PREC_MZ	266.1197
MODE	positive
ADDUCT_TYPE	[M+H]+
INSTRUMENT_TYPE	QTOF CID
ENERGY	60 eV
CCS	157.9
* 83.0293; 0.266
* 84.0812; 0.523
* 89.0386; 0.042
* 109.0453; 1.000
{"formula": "C14H16FNO3", "fragments": "109.0453 C7H6F+; 89.0386 C7H5+; 84.0812 C5H10N+", "smiles": "O=C(O)C1CCCCN1C(=O)Cc1ccc(F)cc1"}
